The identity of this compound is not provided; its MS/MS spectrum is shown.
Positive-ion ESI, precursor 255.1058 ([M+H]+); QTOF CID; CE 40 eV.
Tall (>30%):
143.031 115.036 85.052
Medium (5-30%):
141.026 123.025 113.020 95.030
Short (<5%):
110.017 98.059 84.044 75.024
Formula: C11H12F2N4O
Name: 5-[(2,5-difluorophenoxy)methyl]-1-propyl-1H-1,2,3,4-tetrazole
Smiles: CCCn1nnnc1COc1cc(F)ccc1F
